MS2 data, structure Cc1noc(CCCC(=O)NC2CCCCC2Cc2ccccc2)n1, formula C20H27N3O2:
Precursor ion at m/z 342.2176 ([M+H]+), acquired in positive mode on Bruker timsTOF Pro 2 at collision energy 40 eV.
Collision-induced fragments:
High (>30%): 91.056 [C7H7+]; 153.067 [C7H9N2O2+] | Mid (5-30%): 95.087 [C7H11+]; 105.071 [C8H9+]; 125.072 [C6H9N2O+] | Low (<5%): 81.071 [C6H9+]; 83.025 [C3H3N2O+]; 96.045 [C5H6NO+]; 97.077 [C5H9N2+]; 117.071 [C9H9+]; 131.087 [C10H11+]
CCS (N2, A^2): 183.5
